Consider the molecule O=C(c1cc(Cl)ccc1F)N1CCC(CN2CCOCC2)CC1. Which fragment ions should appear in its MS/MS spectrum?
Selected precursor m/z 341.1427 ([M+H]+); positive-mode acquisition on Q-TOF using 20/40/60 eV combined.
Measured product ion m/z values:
big peaks at m/z 156.9855 [C7H3ClFO+], 341.1433 [C17H23ClFN2O2+].
mid-size peaks at m/z 128.9905 [C6H3ClF+], 254.0748 [C13H14ClFNO+].
small peaks at m/z 100.0758 [C5H10NO+], 108.9842 [C6H2Cl+].
CCS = 176.1
